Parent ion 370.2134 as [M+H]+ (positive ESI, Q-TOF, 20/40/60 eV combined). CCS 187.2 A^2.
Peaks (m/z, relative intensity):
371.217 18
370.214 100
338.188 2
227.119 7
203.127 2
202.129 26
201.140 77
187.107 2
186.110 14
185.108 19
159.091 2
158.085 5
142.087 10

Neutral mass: 369.2052
Identify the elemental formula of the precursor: C21H28N3O3+
Q: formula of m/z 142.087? C7H12NO2+
Formula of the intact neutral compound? C21H27N3O3
Elucidated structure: COC(=O)N1CCCC(C(=O)Nc2c(C(C)C)c(C)nc3ccccc23)C1
